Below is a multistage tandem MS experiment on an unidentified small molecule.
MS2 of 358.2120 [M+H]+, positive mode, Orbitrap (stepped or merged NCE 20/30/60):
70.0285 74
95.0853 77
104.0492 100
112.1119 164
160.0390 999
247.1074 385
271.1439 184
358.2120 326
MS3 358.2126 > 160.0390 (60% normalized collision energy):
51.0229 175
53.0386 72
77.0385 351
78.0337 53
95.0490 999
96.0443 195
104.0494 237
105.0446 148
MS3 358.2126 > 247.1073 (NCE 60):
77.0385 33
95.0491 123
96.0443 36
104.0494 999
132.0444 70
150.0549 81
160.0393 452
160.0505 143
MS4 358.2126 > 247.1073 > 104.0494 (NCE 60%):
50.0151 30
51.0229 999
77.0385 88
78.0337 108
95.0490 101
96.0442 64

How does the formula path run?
C20H28N3O3+ -(C11H22N2O)-> C9H6NO2+
C20H28N3O3+ -(C7H13N)-> C13H15N2O3+ -(C6H9NO3)-> C7H6N+
Formula: C20H27N3O3
Smiles: Cc1cc(C(=O)N2CCOCC2)ccc1NC(=O)N1CCC(C2CC2)C1
